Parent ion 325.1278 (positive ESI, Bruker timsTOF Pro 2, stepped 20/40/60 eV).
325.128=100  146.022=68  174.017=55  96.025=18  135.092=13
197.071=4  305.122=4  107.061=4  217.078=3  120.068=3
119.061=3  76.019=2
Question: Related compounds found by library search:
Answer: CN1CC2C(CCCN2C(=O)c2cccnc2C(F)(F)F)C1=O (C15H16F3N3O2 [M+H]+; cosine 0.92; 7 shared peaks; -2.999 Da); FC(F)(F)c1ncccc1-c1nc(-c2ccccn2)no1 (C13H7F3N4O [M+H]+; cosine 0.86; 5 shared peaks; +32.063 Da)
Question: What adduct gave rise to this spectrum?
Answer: [M+H]+
Question: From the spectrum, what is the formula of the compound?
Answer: C15H15F3N4O
Question: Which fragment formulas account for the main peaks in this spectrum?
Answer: 305.122 C15H15F2N4O+, 174.017 C7H3F3NO+, 146.022 C6H3F3N+, 135.092 C8H11N2+, 107.061 C6H7N2+
Question: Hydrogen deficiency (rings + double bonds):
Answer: 9
Question: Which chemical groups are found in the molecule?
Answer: amide; pyridine; piperidine; imidazole; trifluoromethyl
Question: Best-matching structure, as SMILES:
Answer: O=C(c1cccnc1C(F)(F)F)N1CCC(c2ncc[nH]2)CC1
